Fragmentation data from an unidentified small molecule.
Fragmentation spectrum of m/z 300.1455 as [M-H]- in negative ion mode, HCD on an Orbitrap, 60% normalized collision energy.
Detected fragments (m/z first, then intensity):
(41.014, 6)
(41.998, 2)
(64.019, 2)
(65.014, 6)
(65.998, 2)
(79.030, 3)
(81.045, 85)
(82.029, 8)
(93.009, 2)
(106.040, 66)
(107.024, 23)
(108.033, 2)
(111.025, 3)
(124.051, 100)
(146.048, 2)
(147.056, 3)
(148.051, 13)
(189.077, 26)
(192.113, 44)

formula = C15H19N5O2
smiles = Cc1cc(=O)nc(-n2ncc(C(=O)NC3CCCC3)c2C)[nH]1
